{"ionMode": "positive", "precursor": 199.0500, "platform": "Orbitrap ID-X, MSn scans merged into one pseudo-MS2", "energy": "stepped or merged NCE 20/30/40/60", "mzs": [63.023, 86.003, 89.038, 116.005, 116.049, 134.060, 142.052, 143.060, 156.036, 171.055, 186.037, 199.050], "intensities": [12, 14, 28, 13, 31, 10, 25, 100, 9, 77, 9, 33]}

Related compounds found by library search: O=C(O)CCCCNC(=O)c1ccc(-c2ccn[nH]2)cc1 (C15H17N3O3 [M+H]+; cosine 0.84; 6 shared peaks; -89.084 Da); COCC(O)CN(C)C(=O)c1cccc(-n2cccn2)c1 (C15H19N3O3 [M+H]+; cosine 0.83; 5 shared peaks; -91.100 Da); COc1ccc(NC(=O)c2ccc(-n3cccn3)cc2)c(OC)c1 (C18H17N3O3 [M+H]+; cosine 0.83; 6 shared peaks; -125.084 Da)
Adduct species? [M+H-H2O]+
Possible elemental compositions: C11H8N2O3 (-0.9 ppm), C8H12ClF3O (+1.9 ppm), C7H12F3O2P (+2.7 ppm); 5 CHNOPSFCl formulas within 5 ppm
MolecularFormula: C11H8N2O3
Assigned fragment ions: 171.055 C10H7N2O+, 143.060 C9H7N2+, 142.052 C9H6N2+
Annotated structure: O=C(O)c1ccc(-c2cccnc2)[nH]c1=O
